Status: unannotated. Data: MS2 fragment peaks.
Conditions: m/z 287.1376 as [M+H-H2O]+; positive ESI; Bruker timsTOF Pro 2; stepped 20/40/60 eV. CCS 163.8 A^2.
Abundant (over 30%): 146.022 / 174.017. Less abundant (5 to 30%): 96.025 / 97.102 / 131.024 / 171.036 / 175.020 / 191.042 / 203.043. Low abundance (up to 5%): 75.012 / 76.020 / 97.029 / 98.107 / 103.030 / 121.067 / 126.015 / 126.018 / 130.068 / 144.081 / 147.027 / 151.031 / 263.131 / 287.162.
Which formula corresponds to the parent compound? C14H19F3N2O2. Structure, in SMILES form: c1ccnc(C(F)(F)F)c1C(=O)NCC(C)(CC)C(C)O.
